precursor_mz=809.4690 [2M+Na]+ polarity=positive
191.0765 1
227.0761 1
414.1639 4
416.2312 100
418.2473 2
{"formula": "C24H31N3O2", "instrument": "Bruker timsTOF Pro 2", "collision_energy": "20/40/60 eV combined"}
